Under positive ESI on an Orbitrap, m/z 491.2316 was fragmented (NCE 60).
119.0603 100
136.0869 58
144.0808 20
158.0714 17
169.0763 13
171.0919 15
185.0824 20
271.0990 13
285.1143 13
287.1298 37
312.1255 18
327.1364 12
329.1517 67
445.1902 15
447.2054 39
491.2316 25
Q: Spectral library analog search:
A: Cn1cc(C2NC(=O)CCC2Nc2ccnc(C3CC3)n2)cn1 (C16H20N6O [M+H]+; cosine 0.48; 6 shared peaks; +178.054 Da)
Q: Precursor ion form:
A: [M+H]+
Q: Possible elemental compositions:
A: C19H34F4N4O4S (+1.3 ppm), C18H33F3N4O8 (-1.5 ppm), C28H26N8O (+2.8 ppm), C26H36FN2O2PS (+4.9 ppm); 122 CHNOPSFCl formulas within 5 ppm
Q: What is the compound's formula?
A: C28H26N8O
Q: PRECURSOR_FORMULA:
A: C28H27N8O+
Q: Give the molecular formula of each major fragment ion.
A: 447.2054 C26H23N8+, 287.1298 C18H15N4+, 144.0808 C10H10N+
Q: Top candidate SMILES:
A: Cc1ccc(-c2ncn(-c3ccc(Nc4nccc(-c5cccc(N6CCOCC6)c5)n4)cc3)n2)cn1
